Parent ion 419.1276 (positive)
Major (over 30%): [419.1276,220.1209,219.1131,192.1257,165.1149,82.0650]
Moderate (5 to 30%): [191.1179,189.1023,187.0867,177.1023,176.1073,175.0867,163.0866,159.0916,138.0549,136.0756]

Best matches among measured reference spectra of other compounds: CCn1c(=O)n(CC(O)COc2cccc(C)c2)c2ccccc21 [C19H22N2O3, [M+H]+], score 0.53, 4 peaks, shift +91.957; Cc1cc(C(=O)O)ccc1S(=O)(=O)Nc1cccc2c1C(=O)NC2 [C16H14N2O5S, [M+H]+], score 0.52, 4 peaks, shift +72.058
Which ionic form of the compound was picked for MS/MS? [M+H]+
Which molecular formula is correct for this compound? C20H22N2O6S
Interpreted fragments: 220.1209 C12H16N2O2+, 219.1131 C12H15N2O2+, 192.1257 C11H16N2O+, 165.1149 C10H15NO+, 82.0650 C5H8N+
What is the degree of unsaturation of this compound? 11
What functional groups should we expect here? lactam, methoxy, aniline nitrogen, sulfonamide, benzene ring
Structural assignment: C1CCCN(c2ccc(NS(=O)(=O)c3ccc4c(c3)OCCO4)cc2OC)C1=O
Instrument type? Orbitrap ID-X
Energy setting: 45% (normalized)
